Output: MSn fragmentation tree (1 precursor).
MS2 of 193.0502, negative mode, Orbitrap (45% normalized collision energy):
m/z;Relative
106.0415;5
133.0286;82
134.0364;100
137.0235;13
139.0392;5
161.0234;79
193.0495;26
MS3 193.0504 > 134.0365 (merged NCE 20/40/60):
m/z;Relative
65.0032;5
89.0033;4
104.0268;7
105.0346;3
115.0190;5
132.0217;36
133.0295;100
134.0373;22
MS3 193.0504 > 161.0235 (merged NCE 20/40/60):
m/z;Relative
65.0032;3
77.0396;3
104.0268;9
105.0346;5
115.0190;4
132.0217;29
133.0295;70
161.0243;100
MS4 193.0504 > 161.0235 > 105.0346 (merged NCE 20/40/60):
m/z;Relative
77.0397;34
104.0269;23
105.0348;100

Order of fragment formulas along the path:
C10H9O4- -(C2H3O2)-> C8H6O2-
C10H9O4- -(CH4O)-> C9H5O3- -(C2O2)-> C7H5O-
1. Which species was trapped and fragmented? [M-H]-
2. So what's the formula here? C10H10O4
3. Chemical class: Phenylpropanoids and polyketides > Cinnamic acids and derivatives
4. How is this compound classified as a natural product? Shikimates and Phenylpropanoids / Phenylpropanoids (C6-C3) / Cinnamic acids and derivatives
5. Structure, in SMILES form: COC(=O)C=Cc1ccc(O)c(O)c1
6. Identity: Methyl caffeate
